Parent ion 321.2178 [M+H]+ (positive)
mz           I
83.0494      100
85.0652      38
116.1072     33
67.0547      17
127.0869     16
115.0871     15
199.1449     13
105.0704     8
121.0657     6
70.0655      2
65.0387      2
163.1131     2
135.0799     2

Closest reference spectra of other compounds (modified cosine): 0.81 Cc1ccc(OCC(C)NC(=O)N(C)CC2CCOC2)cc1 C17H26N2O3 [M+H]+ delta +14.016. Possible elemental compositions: C18H28N2O3 (+1.7 ppm), C16H33O4P (-3.5 ppm), C17H33ClO3 (-4.1 ppm), C16H25FN6 (-6.1 ppm), C15H32N2O3S (-8.9 ppm); 15 CHNOPSFCl formulas within 10 ppm. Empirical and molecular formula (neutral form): C18H28N2O3. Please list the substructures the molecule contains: urea, benzene ring. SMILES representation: Cc1cccc(C)c1OCC(C)NC(=O)N(C)C1CCOCC1. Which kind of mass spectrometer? Bruker timsTOF Pro 2. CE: 40 eV. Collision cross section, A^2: 182.3.
